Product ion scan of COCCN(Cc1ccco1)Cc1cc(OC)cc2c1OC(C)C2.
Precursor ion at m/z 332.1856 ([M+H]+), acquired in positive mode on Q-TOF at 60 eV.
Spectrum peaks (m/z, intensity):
strong (>30%): 91.055 [C7H7+] 117.070 [C9H9+] 134.073 [C9H10O+] 119.086 [C9H11+] 115.055 [C9H7+]
medium (5-30%): 149.096 [C10H13O+] 121.065 [C8H9O+] 119.049 [C8H7O+] 162.068 [C10H10O2+] 147.044 [C9H7O2+] 103.055 [C8H7+] 104.062 [C8H8+]
CCS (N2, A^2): 176.3
